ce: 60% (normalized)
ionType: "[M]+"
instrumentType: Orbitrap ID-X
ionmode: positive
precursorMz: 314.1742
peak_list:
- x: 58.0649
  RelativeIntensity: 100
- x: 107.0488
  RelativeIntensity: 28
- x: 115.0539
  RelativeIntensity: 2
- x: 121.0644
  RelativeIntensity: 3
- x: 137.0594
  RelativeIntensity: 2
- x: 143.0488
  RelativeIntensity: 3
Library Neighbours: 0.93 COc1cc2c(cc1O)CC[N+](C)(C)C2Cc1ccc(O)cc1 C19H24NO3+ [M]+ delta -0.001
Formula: C19H24NO3+
Precursor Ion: C19H24NO3+
Class: Organoheterocyclic compounds > Isoquinolines and derivatives
Np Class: Alkaloids / Tyrosine alkaloids / Isoquinoline alkaloids
Name: Magnocurarine
Smiles: COc1cc2c(cc1O)C(Cc1ccc(O)cc1)[N+](C)(C)CC2
Reported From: Lindera megaphylla, Lindera angustifolia
